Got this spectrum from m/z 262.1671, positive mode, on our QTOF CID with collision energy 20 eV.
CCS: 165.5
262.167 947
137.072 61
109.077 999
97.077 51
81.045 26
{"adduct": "[M+H]+", "formula": "C13H19N5O", "fragments": "137.072 C7H9N2O+; 109.077 C6H9N2+; 97.077 C5H9N2+", "groups": "amide, imidazole, pyrazole", "smiles": "CCn1ccnc1CNC(=O)c1ccn(C(C)C)n1"}
